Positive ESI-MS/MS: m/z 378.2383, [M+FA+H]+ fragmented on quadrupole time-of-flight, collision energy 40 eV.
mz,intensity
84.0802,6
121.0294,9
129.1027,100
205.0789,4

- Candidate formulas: C19H29N3O2 (-1.3 ppm), C14H29F4N3O (+2.6 ppm), C15H25N9 (+6.8 ppm), C18H34ClNO2 (-6.8 ppm); 11 CHNOPSFCl formulas within 10 ppm
- Formula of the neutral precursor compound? C19H29N3O2
- Equivalents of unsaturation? 7
- Name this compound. 4-[(2-amino-3-cyclohexyl-N-methylpropanamido)methyl]-N-methylbenzamide
- SMILES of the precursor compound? CNC(=O)c1ccc(CN(C)C(=O)C(N)CC2CCCCC2)cc1
